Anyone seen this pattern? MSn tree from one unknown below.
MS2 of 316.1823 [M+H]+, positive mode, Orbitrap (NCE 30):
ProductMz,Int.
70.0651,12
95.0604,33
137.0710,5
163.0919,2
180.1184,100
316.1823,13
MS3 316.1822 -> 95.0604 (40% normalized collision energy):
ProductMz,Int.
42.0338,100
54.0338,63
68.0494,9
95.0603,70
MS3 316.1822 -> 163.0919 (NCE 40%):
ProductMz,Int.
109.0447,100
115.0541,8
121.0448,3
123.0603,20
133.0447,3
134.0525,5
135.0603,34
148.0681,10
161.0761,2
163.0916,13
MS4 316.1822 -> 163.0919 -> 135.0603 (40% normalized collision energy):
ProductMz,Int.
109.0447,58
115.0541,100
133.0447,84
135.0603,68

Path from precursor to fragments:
C18H23FN3O+ -(C13H16FNO)-> C5H7N2+
C18H23FN3O+ -(C7H11N3O)-> C11H12F+ -(C2H4)-> C9H8F+
FORMULA: C18H22FN3O
SMILES: Cn1cc(CCC(=O)N2CCCC2Cc2cccc(F)c2)cn1
NAME: 1-{2-[(3-fluorophenyl)methyl]pyrrolidin-1-yl}-3-(1-methyl-1H-pyrazol-4-yl)propan-1-one
